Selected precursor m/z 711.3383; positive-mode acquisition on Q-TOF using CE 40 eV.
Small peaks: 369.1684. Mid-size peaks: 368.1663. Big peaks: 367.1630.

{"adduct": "[2M+Na]+", "formula": "C19H24N2O4"}
